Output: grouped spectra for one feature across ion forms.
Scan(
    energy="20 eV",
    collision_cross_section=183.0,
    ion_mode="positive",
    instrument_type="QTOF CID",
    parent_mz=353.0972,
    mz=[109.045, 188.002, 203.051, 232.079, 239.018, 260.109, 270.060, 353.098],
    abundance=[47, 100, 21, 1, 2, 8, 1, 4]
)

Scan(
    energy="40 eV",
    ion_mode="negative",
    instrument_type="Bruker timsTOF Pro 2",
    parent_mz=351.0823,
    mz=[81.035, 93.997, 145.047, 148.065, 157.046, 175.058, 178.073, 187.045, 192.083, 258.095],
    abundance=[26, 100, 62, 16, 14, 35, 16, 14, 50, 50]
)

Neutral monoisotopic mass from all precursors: 352.0899 from 353.0972 as [M+H]+; 352.0896 from 351.0823 as [M-H]-.
State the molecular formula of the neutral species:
C16H17FN2O4S
Formula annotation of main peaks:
from the [M+H]+ precursor, 260.109 C15H15FNO2+; 203.051 C12H8FO2+; 188.002 C6H6NO4S+; 109.045 C7H6F+
Predicted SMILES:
CNS(=O)(=O)c1cc(C(=O)N(Cc2cccc(F)c2)C2CC2)co1
